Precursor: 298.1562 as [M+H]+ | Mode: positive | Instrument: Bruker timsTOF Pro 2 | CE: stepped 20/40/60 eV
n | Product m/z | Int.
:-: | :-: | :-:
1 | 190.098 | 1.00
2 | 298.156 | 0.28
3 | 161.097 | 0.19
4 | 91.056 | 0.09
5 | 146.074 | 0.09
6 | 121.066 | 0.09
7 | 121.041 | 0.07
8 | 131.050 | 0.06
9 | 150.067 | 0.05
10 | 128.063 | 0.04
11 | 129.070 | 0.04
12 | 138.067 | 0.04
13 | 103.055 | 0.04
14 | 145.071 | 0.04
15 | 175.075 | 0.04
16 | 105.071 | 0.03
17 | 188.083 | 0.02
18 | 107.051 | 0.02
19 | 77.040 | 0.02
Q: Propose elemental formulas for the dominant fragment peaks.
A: 190.098 C10H12N3O+; 161.097 C11H13O+; 146.074 C8H8N3+; 121.066 C8H9O+; 91.056 C7H7+
Q: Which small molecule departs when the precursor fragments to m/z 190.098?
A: C7H8O
Q: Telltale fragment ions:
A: 91.056 = benzyl/tropylium
Q: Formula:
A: C17H19N3O2
Q: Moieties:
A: amide, methoxy, aniline nitrogen, benzene ring, pyridine, pyrrolidine
Q: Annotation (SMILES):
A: COc1ccc(C2CCCN2c2cc(C(N)=O)ccn2)cc1
Q: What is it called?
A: 2-[2-(4-methoxyphenyl)pyrrolidin-1-yl]pyridine-4-carboxamide
